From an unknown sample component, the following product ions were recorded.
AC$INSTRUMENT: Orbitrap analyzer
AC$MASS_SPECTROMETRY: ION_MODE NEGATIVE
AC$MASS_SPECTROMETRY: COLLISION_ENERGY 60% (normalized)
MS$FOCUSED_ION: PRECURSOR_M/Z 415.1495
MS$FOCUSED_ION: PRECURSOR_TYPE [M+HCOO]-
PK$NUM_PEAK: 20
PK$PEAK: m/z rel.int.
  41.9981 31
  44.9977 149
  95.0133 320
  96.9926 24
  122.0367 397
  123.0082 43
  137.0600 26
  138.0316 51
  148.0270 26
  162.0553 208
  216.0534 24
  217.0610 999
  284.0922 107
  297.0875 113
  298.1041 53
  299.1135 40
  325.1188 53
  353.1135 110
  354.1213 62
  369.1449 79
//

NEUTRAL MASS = 370.1529
PRECURSOR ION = C21H23N2O7-
FRAGMENTS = 217.0610 C11H9N2O3-; 162.0553 C9H8NO2-; 122.0367 C7H6O2-
DIAGNOSTIC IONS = 41.9981 = cyanate
FORMULA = C20H22N2O5
RDBE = 11
GROUPS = amide, lactam, methoxy, benzene ring
SMILES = COc1cc(OC)cc(C(=O)Nc2ccc(N3CCCC3=O)c(OC)c2)c1
